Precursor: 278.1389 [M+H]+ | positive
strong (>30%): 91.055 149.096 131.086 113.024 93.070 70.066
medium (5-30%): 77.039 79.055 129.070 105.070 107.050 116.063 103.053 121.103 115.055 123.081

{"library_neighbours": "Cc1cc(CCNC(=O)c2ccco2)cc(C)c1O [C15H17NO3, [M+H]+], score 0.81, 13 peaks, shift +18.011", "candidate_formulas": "C15H19NO4 (+0.8 ppm), C13H21F2NOS (+1.6 ppm), C12H20FNO5 (-3.3 ppm), C16H15N5 (-4.0 ppm), C8H16FN7O3 (+6.3 ppm); 15 CHNOPSFCl formulas within 10 ppm", "formula": "C15H19NO4", "fragments": "149.096 C10H13O+, 131.086 C10H11+, 113.024 C5H5O3+, 93.070 C7H9+, 91.055 C7H7+", "diagnostic_ions": "70.066 = pyrrolinium (proline/pyrrolidine immonium)", "rdbe": "7", "smiles": "CCc1ccc(C2CCCN2C(=O)C2CC2C(=O)O)o1", "instrument": "Bruker timsTOF Pro 2", "collision_energy": "40 eV", "ccs": "162.5"}
